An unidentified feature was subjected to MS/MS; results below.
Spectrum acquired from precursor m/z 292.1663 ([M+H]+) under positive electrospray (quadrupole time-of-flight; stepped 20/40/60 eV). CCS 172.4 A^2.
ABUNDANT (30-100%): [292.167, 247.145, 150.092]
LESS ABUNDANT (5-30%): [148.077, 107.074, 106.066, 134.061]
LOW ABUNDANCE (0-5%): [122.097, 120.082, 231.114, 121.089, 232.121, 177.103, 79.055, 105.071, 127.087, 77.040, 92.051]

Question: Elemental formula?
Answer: C15H21N3O3
Question: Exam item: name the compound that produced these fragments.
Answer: 4-hydroxy-1-[6-(propan-2-yl)pyridine-3-carbonyl]piperidine-4-carboxamide
Question: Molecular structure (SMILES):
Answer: c1cc(C(=O)N2CCC(O)(C(N)=O)CC2)cnc1C(C)C
